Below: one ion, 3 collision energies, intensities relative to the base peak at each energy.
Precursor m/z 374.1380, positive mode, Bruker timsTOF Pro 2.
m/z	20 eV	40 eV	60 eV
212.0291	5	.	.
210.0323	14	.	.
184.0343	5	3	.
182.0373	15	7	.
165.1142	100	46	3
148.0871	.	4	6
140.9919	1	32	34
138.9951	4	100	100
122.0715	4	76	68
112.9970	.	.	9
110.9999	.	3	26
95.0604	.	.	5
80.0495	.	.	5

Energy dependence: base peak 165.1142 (C8H13N4+) at low CE -> 138.9951 (C7H4ClO+) at high CE.
{"adduct": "[M+H]+", "formula": "C18H20ClN5O2", "smiles": "CC(NC(=O)c1ccccc1Cl)C(=O)N1CCN(c2ncccn2)CC1"}
